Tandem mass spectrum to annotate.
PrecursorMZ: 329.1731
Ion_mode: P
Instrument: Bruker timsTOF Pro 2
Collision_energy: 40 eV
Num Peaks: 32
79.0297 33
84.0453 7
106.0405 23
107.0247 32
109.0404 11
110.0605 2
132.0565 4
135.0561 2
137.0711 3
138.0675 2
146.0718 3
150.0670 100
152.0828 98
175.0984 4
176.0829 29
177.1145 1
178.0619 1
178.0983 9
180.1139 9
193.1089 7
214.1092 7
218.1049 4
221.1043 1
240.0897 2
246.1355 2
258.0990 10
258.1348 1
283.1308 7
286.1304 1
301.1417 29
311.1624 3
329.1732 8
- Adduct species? [M+H]+
- Which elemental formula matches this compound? C16H20N6O2
- Functional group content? amide, aniline nitrogen, piperazine, pyrimidine
- Annotation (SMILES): CCOc1cc(C)nc(N2CCN(C(=O)c3cnccn3)CC2)n1
- Name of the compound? 4-ethoxy-6-methyl-2-[4-(pyrazine-2-carbonyl)piperazin-1-yl]pyrimidine
